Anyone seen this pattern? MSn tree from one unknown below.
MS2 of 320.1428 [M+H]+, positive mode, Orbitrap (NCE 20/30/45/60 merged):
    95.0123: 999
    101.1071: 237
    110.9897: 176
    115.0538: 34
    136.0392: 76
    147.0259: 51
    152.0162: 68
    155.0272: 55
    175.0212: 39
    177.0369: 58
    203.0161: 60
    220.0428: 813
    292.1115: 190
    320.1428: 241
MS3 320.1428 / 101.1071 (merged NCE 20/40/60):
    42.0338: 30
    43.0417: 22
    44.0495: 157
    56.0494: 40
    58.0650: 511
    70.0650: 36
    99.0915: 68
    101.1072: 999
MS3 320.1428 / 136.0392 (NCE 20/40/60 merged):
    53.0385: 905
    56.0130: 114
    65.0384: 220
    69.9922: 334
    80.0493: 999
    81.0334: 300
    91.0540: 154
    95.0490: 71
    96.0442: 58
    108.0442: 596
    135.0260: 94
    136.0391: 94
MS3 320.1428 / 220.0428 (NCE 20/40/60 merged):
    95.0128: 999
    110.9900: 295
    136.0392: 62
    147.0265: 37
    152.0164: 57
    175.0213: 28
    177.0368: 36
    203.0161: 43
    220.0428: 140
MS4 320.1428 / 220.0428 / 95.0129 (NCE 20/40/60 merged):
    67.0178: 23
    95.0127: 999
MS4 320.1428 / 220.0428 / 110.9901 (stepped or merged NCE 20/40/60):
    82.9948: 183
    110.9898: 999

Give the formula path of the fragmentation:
C16H22N3O2S+, minus C11H9NO2S gives C5H13N2+
C16H22N3O2S+, minus C9H16N2S gives C7H6NO2+
C16H22N3O2S+, minus C5H12N2 gives C11H10NO2S+, minus C6H7NS gives C5H3O2+
formula: C16H21N3O2S
smiles: CN1CCN(C(CNC(=O)c2ccco2)c2ccsc2)CC1
